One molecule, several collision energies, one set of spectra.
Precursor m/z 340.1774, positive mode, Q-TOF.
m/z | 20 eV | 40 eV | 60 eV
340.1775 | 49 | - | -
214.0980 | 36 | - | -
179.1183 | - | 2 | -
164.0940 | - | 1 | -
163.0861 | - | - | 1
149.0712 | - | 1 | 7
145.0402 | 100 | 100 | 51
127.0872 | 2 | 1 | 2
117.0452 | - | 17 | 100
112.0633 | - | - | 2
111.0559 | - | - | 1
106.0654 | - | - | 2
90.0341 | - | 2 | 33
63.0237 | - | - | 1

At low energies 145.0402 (C8H5N2O+) dominates the spectrum; 117.0452 (C7H5N2+) does so at high energies.
adduct: [M+H]+
formula: C18H21N5O2
smiles: COc1c(C2CCCN2C(=O)c2cccc3[nH]ncc23)c(C)nn1C
